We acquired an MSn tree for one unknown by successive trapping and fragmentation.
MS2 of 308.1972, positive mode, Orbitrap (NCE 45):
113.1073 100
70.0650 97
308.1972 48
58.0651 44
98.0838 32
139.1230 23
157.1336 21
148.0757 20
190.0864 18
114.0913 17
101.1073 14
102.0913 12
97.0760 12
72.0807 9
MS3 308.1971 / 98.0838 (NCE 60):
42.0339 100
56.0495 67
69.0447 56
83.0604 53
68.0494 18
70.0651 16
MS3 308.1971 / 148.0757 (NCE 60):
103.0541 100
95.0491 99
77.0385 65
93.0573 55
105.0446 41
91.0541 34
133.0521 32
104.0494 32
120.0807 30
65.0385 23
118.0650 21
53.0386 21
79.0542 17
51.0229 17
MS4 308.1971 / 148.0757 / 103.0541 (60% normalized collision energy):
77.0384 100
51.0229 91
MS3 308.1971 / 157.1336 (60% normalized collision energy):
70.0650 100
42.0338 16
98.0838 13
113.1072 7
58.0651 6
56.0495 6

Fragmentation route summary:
C16H26N3O3+, minus C11H16NO3 gives C5H10N2+
C16H26N3O3+, minus C7H16N2O2 gives C9H10NO+, minus CH3NO gives C8H7+
C16H26N3O3+, minus C8H9NO2 gives C8H17N2O+
adduct	[M+H]+
formula	C16H25N3O3
smiles	CC(=O)Nc1ccc(OCC(O)CN2CCN(C)CC2)cc1
name	N-{4-[2-hydroxy-3-(4-methylpiperazin-1-yl)propoxy]phenyl}acetamide
